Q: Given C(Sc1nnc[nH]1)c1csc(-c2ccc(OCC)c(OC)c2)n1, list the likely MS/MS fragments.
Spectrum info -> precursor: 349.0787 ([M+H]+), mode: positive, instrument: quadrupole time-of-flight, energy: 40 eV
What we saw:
strong (>30%): 70.9954 178.0866 220.0430 248.0742
medium (5-30%): 149.0488 150.0556 177.0798 188.0174 205.0192 219.0365 250.0737
weak (<5%): 160.0220 176.0715 186.0567 222.0380
